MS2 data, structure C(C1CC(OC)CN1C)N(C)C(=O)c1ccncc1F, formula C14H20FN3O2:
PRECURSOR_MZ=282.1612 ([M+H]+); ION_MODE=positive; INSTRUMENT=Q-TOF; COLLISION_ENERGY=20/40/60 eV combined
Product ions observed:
mass,norm. int.,label
282.162,1.00,C14H21FN3O2+
250.135,0.11,C13H17FN3O+
137.051,0.03,C7H6FN2+
128.107,0.50,C7H14NO+
124.020,0.18,C6H3FNO+
114.092,0.02,C6H12NO+
96.081,0.29,C6H10N+
96.025,0.09,C5H3FN+
94.066,0.11,C6H8N+
82.066,0.08,C5H8N+
81.058,0.06,C5H7N+
80.050,0.05,C5H6N+
79.055,0.02,C6H7+
68.050,0.02,C4H6N+
